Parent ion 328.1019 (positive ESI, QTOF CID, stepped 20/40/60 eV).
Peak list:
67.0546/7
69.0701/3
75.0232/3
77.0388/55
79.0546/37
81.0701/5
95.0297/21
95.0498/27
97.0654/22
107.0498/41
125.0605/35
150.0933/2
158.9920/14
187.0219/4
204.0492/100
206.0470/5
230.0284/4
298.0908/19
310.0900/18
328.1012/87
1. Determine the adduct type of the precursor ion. [M+H]+
2. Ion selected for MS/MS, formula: C15H19FNO4S+
3. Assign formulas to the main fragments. 204.0492 C8H11FNO2S+, 97.0654 C6H9O+, 95.0297 C6H4F+, 79.0546 C6H7+, 77.0388 C6H5+
4. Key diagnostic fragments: 77.0388 = phenyl
5. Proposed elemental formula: C15H18FNO4S
6. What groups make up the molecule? amide, benzene ring, aryl fluoride
7. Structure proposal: c1(F)ccc(S(=O)(=O)CCNC(=O)C2CC23CCOC3)cc1
